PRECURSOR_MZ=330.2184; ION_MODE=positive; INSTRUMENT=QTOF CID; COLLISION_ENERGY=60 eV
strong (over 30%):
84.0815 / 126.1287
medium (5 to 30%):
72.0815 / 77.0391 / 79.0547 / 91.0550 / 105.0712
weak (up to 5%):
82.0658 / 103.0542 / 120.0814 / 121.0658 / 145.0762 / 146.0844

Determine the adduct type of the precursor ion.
[M+H]+
Neutral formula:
C19H27N3O2
Functional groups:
tertiary amine; benzene ring
Proposed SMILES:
Cc1cc(C)cc(OCc2noc(CN(C(C)C)C3CCC3)n2)c1
